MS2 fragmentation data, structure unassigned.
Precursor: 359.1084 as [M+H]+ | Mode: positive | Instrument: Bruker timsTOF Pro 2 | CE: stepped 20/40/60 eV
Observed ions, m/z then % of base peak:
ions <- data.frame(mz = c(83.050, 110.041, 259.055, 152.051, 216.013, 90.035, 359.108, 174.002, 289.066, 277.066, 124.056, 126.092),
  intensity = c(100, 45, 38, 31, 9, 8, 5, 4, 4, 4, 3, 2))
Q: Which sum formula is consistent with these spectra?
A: C15H19FN2O5S
Q: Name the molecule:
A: N-(5-{2,9-dioxa-6-azaspiro[4.5]decane-6-sulfonyl}-2-fluorophenyl)acetamide
Q: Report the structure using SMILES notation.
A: CC(=O)Nc1cc(S(=O)(=O)N2CCOCC23CCOC3)ccc1F
